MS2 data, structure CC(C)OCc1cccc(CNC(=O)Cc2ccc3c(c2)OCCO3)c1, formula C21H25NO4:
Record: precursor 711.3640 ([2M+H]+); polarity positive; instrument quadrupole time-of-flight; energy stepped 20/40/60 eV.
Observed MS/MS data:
Major (>30%): [268.134	296.129	356.187]
Moderate (5-30%): [251.107	278.118]
CCS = 268.0
